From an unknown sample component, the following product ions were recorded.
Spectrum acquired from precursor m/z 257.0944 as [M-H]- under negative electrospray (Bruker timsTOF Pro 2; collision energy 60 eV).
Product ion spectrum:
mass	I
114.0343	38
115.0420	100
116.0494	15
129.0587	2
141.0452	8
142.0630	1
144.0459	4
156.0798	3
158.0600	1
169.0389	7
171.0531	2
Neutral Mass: 258.1004
Precursor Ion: C14H13N2O3-
Fragments: 144.0459 C9H6NO-; 141.0452 C9H5N2-; 116.0494 C8H6N-; 114.0343 C8H4N-
Formula: C14H14N2O3
Rdbe: 9
Groups: carboxylic acid, amide, benzene ring, indole
Smiles: O=C(O)CN(C(=O)c1cccc2[nH]ccc12)C1CC1
